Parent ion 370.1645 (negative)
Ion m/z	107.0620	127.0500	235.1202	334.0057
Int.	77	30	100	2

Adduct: [M+Cl]-
Formula: C16H25N5O3
Fragments: 235.1202 C11H15N4O2-, 127.0500 C5H7N2O2-, 107.0620 C6H7N2-
Smiles: Cc1cccc(NC(=O)CN(C)CC(=O)NC(=O)NC(C)(C)C)n1
Name: 2-({2-[(tert-butylcarbamoyl)amino]-2-oxoethyl}(methyl)amino)-N-(6-methylpyridin-2-yl)acetamide
Instrument: Bruker timsTOF Pro 2
Collision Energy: stepped 20/40/60 eV
Ccs: 193.6
